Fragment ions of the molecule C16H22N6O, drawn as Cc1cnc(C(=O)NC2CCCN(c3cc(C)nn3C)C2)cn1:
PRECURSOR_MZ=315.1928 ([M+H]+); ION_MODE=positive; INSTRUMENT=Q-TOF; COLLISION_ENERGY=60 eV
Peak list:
above 30% of base peak: [83.0610 [C4H7N2+] 93.0453 [C5H5N2+] 95.0610 [C5H7N2+] 109.0766 [C6H9N2+] 110.0715 [C5H8N3+] 122.0723 [C6H8N3+] 124.0873 [C6H10N3+] 148.0873 [C8H10N3+] 150.1028 [C8H12N3+] 162.1028 [C9H12N3+]]
5-30%: [80.0498 [C5H6N+] 81.0453 [C4H5N2+] 82.0529 [C4H6N2+] 106.0654 107.0486 107.0606 [C6H7N2+] 121.0766 [C7H9N2+] 134.0718 [C7H8N3+] 134.0965 136.0878 [C7H10N3+]]
Ion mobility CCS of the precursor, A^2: 178.3
